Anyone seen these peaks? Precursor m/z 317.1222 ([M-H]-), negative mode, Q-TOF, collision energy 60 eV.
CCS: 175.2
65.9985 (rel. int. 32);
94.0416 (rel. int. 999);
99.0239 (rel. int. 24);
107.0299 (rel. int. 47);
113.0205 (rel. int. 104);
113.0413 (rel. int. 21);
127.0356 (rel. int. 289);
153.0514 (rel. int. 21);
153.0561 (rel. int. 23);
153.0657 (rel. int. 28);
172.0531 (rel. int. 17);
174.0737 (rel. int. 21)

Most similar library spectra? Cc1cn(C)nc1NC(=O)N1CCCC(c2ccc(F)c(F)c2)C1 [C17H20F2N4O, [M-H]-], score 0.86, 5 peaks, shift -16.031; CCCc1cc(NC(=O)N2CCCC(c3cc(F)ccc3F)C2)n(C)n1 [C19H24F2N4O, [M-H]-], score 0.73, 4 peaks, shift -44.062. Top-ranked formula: C16H16F2N4O. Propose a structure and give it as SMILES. O=C(Nc1ccnnc1)N1CCCC(c2ccc(F)c(F)c2)C1.
